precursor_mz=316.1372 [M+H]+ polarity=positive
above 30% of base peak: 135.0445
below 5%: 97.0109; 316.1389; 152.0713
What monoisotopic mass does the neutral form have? 315.1293. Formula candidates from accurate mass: C13H24F3NS2 (-1.0 ppm), C12H27Cl2N3S (-1.1 ppm), C9H23FN5O2PS (+1.6 ppm), C18H21NO2S (+2.0 ppm), C10H25N3O4S2 (+4.0 ppm); 17 CHNOPSFCl formulas within 5 ppm. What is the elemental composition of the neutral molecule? C18H21NO2S. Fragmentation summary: 135.0445 C8H7O2+. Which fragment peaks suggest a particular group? 135.0445 = methylenedioxybenzyl or methoxybenzoyl. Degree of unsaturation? 9. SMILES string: C1CCCC1(CNC(=O)c1ccccc1OC)c1ccsc1. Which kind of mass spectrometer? Orbitrap ID-X. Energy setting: NCE 30.
